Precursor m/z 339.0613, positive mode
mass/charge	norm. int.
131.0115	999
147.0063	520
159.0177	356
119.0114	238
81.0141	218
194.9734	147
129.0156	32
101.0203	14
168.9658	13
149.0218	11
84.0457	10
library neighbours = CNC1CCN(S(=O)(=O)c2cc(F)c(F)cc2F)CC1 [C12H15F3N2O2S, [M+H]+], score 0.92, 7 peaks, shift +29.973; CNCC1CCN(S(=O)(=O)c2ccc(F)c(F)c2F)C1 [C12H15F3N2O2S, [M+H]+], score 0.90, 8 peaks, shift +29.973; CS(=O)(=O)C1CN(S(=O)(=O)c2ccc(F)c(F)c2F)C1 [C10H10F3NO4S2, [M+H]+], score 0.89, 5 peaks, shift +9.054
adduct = [M+H]+
formula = C12H13F3N2O4S
smiles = COC1CC(C(N)=O)N(S(=O)(=O)c2ccc(F)c(F)c2F)C1
instrument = Bruker timsTOF Pro 2
collision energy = 60 eV
ccs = 164.4
